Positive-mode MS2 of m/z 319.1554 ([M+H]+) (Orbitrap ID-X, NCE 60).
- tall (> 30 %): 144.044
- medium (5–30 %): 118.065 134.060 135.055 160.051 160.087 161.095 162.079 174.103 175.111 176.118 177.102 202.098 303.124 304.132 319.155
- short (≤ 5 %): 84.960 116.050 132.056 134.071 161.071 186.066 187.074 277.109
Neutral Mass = 318.1481
Precursor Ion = C19H19N4O+
Fragments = 303.124 C18H15N4O+; 202.098 C11H12N3O+; 161.095 C9H11N3+; 144.044 C9H6NO+; 118.065 C8H8N+
Formula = C19H18N4O
Rdbe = 13
Groups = amide, benzene ring, indole, imidazole
Smiles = CC(C)c1nc2ccc(NC(=O)c3cccc4[nH]ccc34)cc2[nH]1
Name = EiM08-38465
